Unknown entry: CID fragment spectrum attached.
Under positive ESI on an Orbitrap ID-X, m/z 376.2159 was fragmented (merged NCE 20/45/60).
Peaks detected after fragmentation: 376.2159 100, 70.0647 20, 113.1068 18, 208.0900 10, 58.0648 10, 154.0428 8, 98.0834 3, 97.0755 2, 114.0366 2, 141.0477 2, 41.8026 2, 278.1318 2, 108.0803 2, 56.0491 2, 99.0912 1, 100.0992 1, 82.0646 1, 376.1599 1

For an [M+H]+ ion, the uncharged species has mass 376.2159 - 1.0073 = 375.2086 Da.
5 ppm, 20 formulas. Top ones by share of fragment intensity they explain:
C17H31FN3O3P -0.2 ppm, 95%
C18H31ClFN3O2 -0.7 ppm, 95%
C19H29N5OS -1.8 ppm, 98%
Tied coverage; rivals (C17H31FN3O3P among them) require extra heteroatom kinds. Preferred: C19H29N5OS, -1.8 ppm, RDBE 8.
Fragments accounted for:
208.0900 C10H14N3S+, loss of C9H16N2O
154.0428 C6H8N3S+, loss of C13H22N2O
113.1068 C6H13N2+, loss of C13H17N3OS
70.0647 C4H8N+, loss of C15H22N4OS
58.0648 C3H8N+, loss of C16H22N4OS
Bond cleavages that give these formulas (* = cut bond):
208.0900 *C1CCN(c2nc(C3CC3)ns2)CC1
113.1068 *CN1CCN(C)CC1
In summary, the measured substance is CN1CCN(CC#CCOC2CCN(c3nc(C4CC4)ns3)CC2)CC1, of composition C19H29N5OS.
